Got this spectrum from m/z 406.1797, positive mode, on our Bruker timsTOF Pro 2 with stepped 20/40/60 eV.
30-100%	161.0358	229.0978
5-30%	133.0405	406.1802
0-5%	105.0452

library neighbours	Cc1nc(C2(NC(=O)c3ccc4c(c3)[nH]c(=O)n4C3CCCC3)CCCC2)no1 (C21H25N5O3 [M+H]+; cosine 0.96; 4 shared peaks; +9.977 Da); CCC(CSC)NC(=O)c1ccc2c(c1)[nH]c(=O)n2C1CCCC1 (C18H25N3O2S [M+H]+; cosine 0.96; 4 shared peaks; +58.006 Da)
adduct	[M+H]+
neutral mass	405.1722
formula	C20H27N3O4S
fragments	229.0978 C13H13N2O2+, 161.0358 C8H5N2O2+, 133.0405 C7H5N2O+, 105.0452 C6H5N2+
smiles	CS(=O)(=O)C1CCCN(C(=O)c2ccc3c(c2)[nH]c(=O)n3C2CCCC2)CC1
